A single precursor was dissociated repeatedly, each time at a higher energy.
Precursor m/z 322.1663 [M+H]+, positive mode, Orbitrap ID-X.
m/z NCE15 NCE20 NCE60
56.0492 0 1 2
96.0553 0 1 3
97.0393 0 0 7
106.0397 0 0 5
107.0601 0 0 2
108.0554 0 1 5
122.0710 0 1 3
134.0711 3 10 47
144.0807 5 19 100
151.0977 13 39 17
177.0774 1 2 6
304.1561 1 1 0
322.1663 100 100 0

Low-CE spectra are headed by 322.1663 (C18H20N5O+); high-CE spectra are headed by 144.0807 (C10H10N+).
Fragments: 151.0977 C7H11N4+; 144.0807 C10H10N+; 134.0711 C7H8N3+
Formula: C18H19N5O
Smiles: C1(Nc2ncccn2)CN(C(=O)Cc2cn(C)c3ccccc23)C1
